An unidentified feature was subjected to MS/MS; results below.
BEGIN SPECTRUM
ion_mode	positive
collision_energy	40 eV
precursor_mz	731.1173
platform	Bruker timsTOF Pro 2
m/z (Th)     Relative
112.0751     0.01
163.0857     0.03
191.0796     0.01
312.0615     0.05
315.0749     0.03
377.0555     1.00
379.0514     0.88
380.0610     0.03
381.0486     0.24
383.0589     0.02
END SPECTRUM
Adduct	[2M+Na]+
Formula	C15H16Cl2N4O2
Smiles	CN(CCN1CCCC1=O)c1nc(-c2cc(Cl)cc(Cl)c2)no1
